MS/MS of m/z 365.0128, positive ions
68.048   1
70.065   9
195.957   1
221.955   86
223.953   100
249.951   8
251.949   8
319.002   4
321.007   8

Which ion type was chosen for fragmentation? [M+H]+. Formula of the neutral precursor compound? C15H13BrN2O4. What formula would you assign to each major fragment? 249.951 C10H5BrNO2+, 221.955 C9H5BrNO+, 70.065 C4H8N+. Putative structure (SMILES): O=C(O)C1CCCN1C(=O)c1cc(=O)c2cc(Br)ccc2[nH]1. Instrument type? Bruker timsTOF Pro 2. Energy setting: 40 eV. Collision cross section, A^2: 173.2.
